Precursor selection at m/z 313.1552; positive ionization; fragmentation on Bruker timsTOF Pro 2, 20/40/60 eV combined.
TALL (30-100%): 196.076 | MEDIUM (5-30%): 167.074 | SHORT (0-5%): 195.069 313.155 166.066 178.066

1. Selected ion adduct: [M+H]+
2. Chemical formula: C18H20N2O3
3. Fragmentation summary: 196.076 C13H10NO+; 195.069 C13H9NO+; 167.074 C12H9N+
4. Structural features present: amide, alcohol, aniline nitrogen, benzene ring
5. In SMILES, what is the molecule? O=C(NCC1(O)CCOC1)c1ccccc1Nc1ccccc1
